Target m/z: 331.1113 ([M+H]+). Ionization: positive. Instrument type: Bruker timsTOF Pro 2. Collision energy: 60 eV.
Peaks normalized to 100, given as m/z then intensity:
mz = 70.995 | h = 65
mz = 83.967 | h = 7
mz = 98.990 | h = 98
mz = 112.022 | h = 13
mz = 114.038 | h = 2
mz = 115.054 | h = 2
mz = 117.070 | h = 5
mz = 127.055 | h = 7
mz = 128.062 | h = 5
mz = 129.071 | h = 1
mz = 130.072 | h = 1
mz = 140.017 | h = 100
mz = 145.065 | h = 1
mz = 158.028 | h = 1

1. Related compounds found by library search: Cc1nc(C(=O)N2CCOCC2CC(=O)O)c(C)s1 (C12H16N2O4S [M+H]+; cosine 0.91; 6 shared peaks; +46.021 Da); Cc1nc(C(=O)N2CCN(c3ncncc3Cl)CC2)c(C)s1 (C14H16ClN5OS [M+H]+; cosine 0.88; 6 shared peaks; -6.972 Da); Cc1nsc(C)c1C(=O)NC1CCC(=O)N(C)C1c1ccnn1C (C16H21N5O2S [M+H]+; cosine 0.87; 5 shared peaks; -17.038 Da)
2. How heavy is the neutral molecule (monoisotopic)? 330.1038
3. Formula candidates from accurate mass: C17H18N2O3S (+0.6 ppm), C11H19N6O2PS (+3.8 ppm), C11H23ClN2O5S (+7.3 ppm), C15H17F3N2OS (+8.0 ppm); 74 CHNOPSFCl formulas within 10 ppm
4. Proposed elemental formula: C17H18N2O3S
5. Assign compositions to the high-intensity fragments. 140.017 C6H6NOS+, 127.055 C10H7+, 112.022 C5H6NS+
6. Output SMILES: Cc1nc(C(=O)N2CC(C(=O)O)C(c3ccccc3)C2)c(C)s1
